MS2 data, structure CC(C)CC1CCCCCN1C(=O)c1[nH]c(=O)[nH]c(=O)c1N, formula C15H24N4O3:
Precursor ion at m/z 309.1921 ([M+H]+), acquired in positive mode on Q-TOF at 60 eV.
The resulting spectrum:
126.030 : 100 (C4H4N3O2+) / 109.004 : 25 (C4HN2O2+) / 83.025 : 22 (C3H3N2O+) / 154.026 : 12 (C5H4N3O3+) / 70.041 : 6 / 80.025 : 3 (C3H2N3+) / 98.035 : 2 (C3H4N3O+) / 108.020 : 2 (C4H2N3O+)
